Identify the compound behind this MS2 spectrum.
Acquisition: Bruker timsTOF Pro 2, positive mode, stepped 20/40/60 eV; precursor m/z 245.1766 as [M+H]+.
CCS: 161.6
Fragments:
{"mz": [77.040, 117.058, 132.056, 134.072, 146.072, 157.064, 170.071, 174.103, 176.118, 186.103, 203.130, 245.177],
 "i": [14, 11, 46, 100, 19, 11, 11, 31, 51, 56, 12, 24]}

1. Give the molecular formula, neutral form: C14H20N4
2. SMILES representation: C(NCC(=C)C)c1cnc2c(cnn2C(C)C)c1
